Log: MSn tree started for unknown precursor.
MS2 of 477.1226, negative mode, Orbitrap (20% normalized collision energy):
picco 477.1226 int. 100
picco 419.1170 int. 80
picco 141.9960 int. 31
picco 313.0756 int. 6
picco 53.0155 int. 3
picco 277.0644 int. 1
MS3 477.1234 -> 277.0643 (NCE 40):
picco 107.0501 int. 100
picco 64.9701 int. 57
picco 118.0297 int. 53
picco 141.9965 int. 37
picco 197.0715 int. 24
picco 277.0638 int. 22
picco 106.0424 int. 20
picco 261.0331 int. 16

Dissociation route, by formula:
C24H21N4O5S- -(C11H8N2O2)-> C13H13N2O3S-
Adduct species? [M-H]-. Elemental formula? C24H22N4O5S. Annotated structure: c1(CN(Cc2ccc(-n3cccn3)cc2)S(=O)(=O)c2cccnc2)cccc(OCC(=O)O)c1. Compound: Taprenepag.
